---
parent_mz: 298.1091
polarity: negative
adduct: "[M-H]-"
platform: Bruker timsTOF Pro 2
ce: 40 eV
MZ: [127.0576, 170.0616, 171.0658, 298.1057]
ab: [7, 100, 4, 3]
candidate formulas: C14H18FNO5 (-1.8 ppm), C17H17NO4 (+2.1 ppm), C12H17F4NO3 (+6.4 ppm), C10H22FN3O2S2 (+8.8 ppm); 33 CHNOPSFCl formulas within 10 ppm
formula: C17H17NO4
smiles: O=C(c1ccc2ccccc2c1)N1CCC(O)(C(=O)O)CC1
